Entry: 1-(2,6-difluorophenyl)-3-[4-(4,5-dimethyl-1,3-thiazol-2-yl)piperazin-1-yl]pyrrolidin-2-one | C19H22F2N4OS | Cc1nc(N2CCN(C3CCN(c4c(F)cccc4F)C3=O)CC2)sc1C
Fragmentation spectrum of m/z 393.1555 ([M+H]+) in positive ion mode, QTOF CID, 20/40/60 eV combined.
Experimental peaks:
- INTENSE [30-100%]: 155.064; 393.156 [C19H23F2N4OS+]
- MODERATE [5-30%]: 128.041 [C5H8N2S+]; 129.048 [C5H9N2S+]; 141.049; 142.047 [C7H6F2N+]; 181.080; 224.122
- FAINT [0-5%]: 70.065 [C4H8N+]; 87.026; 96.081 [C6H10N+]; 114.037 [C5H8NS+]; 128.053; 140.031 [C7H4F2N+]; 157.063; 196.058 [C10H8F2NO+]; 209.089 [C11H11F2N2+]; 239.099 [C12H13F2N2O+]; 265.116
